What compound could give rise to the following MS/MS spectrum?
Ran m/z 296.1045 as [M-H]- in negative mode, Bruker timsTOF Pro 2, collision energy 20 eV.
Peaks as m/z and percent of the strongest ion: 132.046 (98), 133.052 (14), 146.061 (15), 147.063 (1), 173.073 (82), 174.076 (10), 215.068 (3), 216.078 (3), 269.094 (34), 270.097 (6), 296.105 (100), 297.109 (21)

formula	C16H15N3O3
smiles	Cc1noc2nc(C3CC3)cc(C(=O)NCc3ccco3)c12
name	6-cyclopropyl-N-[(furan-2-yl)methyl]-3-methyl-[1,2]oxazolo[5,4-b]pyridine-4-carboxamide
